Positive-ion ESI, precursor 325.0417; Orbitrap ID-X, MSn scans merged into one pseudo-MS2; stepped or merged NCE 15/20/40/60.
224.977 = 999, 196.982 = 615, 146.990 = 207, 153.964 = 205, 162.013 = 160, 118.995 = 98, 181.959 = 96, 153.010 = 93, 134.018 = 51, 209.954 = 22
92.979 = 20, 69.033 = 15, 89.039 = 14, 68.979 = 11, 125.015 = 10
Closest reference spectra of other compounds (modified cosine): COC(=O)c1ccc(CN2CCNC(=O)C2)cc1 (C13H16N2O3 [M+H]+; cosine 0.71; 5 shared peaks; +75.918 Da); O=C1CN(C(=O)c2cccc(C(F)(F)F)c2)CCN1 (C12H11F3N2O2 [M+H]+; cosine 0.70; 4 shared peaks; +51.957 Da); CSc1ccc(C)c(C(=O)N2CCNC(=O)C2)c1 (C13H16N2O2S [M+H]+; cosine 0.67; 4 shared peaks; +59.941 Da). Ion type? [M+H]+. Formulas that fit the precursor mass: C14H13ClN2O3S (+2.7 ppm), C13H13N2O4PS (+3.3 ppm), C11H17Cl2F3OS (+4.6 ppm); 59 CHNOPSFCl formulas within 5 ppm. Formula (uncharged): C14H13ClN2O3S. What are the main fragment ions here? 224.977 C10H6ClO2S+; 196.982 C9H6ClOS+; 181.959 C8H3ClOS+; 153.964 C7H3ClS+; 146.990 C8H3OS+. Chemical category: 1-benzothiophenes. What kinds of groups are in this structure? amide; methoxy; benzene ring; thiophene; aryl chloride. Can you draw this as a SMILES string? COc1ccc2c(Cl)c(C(=O)NNC(=O)C3CC3)sc2c1.
